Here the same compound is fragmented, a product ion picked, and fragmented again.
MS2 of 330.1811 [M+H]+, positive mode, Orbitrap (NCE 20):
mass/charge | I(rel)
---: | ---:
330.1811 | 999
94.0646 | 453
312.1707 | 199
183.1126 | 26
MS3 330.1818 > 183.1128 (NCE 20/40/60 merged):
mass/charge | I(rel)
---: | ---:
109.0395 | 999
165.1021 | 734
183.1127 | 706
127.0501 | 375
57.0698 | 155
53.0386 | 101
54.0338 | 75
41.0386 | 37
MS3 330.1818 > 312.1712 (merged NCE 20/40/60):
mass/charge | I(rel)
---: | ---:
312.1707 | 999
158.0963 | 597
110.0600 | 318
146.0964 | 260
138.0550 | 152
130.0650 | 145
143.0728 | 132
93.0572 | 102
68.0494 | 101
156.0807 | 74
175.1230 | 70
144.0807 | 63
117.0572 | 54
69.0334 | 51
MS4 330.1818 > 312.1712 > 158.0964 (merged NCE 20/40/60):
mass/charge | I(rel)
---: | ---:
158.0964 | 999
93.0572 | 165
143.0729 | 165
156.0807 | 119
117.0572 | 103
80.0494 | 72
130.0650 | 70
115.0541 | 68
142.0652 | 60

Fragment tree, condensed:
C18H24N3O3+ -(C9H9NO)-> C9H15N2O2+
C18H24N3O3+ -(H2O)-> C18H22N3O2+ -(C7H10N2O2)-> C11H12N+
{"formula": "C18H23N3O3", "smiles": "Cc1noc(C)c1CC(=O)N1CCC(O)(Cc2ccncc2)CC1"}
